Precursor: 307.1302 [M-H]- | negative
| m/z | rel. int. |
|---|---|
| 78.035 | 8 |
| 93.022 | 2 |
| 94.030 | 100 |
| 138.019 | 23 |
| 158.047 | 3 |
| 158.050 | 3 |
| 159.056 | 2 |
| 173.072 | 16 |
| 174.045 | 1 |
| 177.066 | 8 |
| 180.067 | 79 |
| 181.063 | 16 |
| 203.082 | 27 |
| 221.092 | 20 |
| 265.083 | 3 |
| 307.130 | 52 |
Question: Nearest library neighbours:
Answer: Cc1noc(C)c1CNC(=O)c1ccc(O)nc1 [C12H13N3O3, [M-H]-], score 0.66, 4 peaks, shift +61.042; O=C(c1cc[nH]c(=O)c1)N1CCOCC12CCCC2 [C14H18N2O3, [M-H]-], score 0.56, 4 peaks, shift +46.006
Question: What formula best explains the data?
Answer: C15H20N2O5
Question: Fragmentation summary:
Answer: 221.092 C11H13N2O3-, 203.082 C11H11N2O2-, 181.063 C8H9N2O3-, 138.019 C6H4NO3-, 94.030 C5H4NO-
Question: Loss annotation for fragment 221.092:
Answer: C4H6O2
Question: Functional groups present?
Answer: carboxylic acid; amide; pyridine; morpholine
Question: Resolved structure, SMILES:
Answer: CC(C)Oc1cccnc1C(=O)N1CCOC(CC(=O)O)C1
Question: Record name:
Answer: 2-{4-[3-(propan-2-yloxy)pyridine-2-carbonyl]morpholin-2-yl}acetic acid
Question: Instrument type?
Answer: Bruker timsTOF Pro 2
Question: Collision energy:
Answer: 20/40/60 eV combined
Question: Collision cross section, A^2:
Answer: 171.7
